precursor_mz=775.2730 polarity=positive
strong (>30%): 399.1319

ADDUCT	[2M+Na]+
FORMULA	C22H20N2O4
INSTRUMENT	Bruker timsTOF Pro 2
COLLISION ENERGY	40 eV
CCS	269.9
